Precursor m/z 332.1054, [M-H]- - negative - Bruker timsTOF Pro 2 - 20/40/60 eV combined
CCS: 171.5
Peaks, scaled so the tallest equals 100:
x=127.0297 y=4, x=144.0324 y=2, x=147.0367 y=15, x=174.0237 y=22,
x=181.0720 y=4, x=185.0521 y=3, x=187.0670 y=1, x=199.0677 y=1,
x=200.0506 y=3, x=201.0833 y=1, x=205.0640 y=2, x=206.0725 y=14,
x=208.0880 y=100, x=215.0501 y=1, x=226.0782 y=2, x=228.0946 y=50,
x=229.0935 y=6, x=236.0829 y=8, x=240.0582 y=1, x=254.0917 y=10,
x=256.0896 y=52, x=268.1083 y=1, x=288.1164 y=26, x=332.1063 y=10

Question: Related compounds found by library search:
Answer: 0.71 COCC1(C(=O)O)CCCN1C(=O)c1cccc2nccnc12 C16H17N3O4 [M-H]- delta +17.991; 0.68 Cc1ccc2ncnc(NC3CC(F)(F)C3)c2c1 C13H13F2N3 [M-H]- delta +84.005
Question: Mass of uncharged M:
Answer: 333.1125
Question: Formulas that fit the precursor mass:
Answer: C10H24ClN3O5S (+0.5 ppm), C16H16FN3O4 (+0.6 ppm), C10H23NO9S (+10.0 ppm); 69 CHNOPSFCl formulas within 10 ppm
Question: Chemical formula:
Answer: C16H16FN3O4
Question: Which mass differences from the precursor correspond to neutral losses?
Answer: CO2 (carbon dioxide) to 288.1164
Question: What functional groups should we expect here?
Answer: carboxylic acid, amide, methoxy, benzene ring, pyrrolidine, aryl fluoride
Question: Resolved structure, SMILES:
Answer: COCC1(C(=O)O)CCCN1C(=O)c1cc(F)cc2nccnc12
